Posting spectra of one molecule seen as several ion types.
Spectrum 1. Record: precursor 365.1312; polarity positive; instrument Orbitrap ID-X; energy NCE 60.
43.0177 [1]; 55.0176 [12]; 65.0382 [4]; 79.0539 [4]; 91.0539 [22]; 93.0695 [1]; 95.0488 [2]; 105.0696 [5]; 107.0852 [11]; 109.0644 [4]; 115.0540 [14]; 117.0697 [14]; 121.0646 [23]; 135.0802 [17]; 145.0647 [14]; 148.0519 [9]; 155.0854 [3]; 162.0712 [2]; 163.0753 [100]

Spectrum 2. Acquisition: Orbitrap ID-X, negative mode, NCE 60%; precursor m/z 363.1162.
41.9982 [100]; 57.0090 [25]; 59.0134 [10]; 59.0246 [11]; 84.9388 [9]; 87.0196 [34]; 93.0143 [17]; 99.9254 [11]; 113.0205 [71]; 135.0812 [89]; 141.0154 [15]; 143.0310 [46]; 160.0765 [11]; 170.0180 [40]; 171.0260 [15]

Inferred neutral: 364.1239 from 365.1312 as [M+H]+, 364.1235 from 363.1162 as [M-H]-
- Identify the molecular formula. C18H18F2N2O4
- Assign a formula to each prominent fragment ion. from the [M-H]- precursor, 170.0180 C8H4F2O2-, 143.0310 C7H5F2O-, 135.0812 C9H11O-, 113.0205 C6H3F2-, 41.9982 CNO-
- Please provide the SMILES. CCc1c(C(=O)NNC(=O)C(O)c2cc(F)cc(F)c2)ccc(O)c1C
